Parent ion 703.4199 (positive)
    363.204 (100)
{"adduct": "[2M+Na]+", "formula": "C21H28N2O2", "fragments": "363.204 C21H28N2NaO2+", "rdbe": "9", "instrument": "Bruker timsTOF Pro 2", "collision_energy": "60 eV", "ccs": "262.0"}
